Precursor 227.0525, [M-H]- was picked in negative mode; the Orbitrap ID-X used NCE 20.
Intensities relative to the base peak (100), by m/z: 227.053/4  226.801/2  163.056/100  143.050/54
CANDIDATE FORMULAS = C11H10F2O3 (-0.1 ppm), C7H9FN6S (+1.9 ppm), C5H11F2N4O2P (+4.4 ppm), C14H12OS (-4.9 ppm); 10 CHNOPSFCl formulas within 5 ppm
FORMULA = C11H10F2O3
FRAGMENTS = 163.056 C10H8FO-, 143.050 C10H7O-
RDBE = 6
SMILES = c1cccc2c1OC(C(F)F)C(C(=O)O)C2
